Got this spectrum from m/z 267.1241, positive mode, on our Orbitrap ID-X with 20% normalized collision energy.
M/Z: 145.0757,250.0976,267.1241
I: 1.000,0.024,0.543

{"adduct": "[M+H]+", "formula": "C15H14N4O", "fragments": "145.0757 C9H9N2+", "rdbe": "11", "groups": "amide; benzene ring; pyridine; imidazole", "smiles": "c12ccccc1[nH]c(C(C)NC(=O)c1cccnc1)n2"}
